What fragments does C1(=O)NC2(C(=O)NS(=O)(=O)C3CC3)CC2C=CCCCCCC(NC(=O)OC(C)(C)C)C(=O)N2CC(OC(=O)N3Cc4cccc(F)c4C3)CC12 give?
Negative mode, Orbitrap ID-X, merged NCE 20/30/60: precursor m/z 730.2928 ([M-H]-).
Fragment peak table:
m/e = 61.9701,63.9620,78.9730,79.9807,120.0120,134.0407,180.0462,310.1552,630.2402,730.2907
RA = 8,4,3,25,100,11,9,4,2,19
